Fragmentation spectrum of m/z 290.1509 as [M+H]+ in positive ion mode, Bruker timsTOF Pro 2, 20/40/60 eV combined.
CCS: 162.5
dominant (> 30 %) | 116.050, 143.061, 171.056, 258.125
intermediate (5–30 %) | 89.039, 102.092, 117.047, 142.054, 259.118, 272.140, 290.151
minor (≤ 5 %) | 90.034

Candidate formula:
C15H19N3O3
Compound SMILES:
COCC(O)CN(C)C(=O)c1cccc(-n2cccn2)c1
